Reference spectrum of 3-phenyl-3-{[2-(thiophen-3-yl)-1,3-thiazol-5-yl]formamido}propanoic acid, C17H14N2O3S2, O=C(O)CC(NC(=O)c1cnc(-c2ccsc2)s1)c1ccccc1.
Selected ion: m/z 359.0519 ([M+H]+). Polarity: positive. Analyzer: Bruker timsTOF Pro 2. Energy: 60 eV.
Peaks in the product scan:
> '167.9940','100' <C7H6NS2+>
> '126.9674','23'
> '110.0064','14'
> '136.0221','13'
> '79.0551','12' <C6H7+>
> '124.0218','11'
> '165.9785','9' <C7H4NS2+>
> '77.0390','8' <C6H5+>
Ion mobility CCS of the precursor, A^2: 189.1
